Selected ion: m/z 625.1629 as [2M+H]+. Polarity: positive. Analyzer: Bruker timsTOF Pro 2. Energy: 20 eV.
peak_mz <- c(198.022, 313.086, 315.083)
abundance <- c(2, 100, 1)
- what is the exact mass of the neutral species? 312.0780
- Precursor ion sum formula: C26H33N4O10S2+
- From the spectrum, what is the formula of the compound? C13H16N2O5S
- How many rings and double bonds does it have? 7
- Which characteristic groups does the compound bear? carboxylic acid; amide; sulfonamide; benzene ring; pyrrolidine
- 2D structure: Cc1cc(C(=O)N2CCC(C(=O)O)C2)ccc1S(N)(=O)=O
